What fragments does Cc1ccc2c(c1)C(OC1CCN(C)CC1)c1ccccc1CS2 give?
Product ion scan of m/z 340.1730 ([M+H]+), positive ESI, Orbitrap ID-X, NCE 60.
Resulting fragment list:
    m/z 225.0733, Int. 0.18
    m/z 210.0500, Int. 0.07
    m/z 193.1009, Int. 0.14
    m/z 192.0931, Int. 0.84
    m/z 191.0852, Int. 0.03
    m/z 178.0776, Int. 0.02
    m/z 143.0853, Int. 0.05
    m/z 128.0618, Int. 0.03
    m/z 116.1066, Int. 1.00
    m/z 114.0910, Int. 0.12
    m/z 95.0489, Int. 0.07
    m/z 81.0333, Int. 0.02
    m/z 59.0727, Int. 0.02
    m/z 44.0493, Int. 0.11
